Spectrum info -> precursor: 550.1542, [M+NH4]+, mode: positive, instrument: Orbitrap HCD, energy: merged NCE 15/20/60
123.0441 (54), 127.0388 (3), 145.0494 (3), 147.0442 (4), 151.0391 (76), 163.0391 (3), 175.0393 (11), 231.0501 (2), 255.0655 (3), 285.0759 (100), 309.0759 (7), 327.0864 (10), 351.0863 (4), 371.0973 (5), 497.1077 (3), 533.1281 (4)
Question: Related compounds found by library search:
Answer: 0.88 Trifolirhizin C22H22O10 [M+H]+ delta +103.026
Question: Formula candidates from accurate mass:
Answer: C25H24O13 (-2.5 ppm), C15H33Cl2F2N6O2PS2 (+2.7 ppm), C19H22F2N6O8S (+3.0 ppm), C30H23ClF2N2OS (+3.0 ppm), C29H25Cl2F3O2 (+3.8 ppm); 329 CHNOPSFCl formulas within 5 ppm
Question: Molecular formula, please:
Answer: C25H24O13
Question: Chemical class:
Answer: Furanoisoflavonoids
Question: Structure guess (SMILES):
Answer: O=C(O)CC(=O)OCC1OC(Oc2ccc3c(c2)OCC2c4cc5c(cc4OC32)OCO5)C(O)C(O)C1O
Question: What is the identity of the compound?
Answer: (-)-Maackiain-3-O-glucosyl-6''-O-malonate
Question: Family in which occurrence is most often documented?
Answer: Fabaceae
